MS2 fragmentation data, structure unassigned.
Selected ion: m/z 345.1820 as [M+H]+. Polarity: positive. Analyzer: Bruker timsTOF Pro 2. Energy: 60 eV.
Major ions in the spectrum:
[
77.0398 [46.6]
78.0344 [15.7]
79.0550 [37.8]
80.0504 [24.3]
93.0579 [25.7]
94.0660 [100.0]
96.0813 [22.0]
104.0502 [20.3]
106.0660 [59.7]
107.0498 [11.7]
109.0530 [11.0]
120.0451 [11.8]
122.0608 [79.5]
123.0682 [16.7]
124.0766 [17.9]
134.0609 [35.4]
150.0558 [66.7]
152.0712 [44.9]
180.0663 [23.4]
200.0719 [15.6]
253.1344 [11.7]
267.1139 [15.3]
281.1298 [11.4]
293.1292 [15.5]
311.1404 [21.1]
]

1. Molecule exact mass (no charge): 344.1736
2. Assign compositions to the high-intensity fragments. 152.0712 C8H10NO2+, 150.0558 C8H8NO2+, 134.0609 C8H8NO+, 122.0608 C7H8NO+, 106.0660 C7H8N+, 94.0660 C6H8N+, 93.0579 C6H7N+, 77.0398 C6H5+
3. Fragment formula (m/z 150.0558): C8H8NO2+
4. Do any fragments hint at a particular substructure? 77.0398 = phenyl
5. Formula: C19H24N2O4
6. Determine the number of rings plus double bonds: 9
7. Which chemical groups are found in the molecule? amide, phenol, benzene ring
8. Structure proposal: CC(C)(C)c1cccc(NC(=O)c2coc(C3CCOCC3)n2)c1O
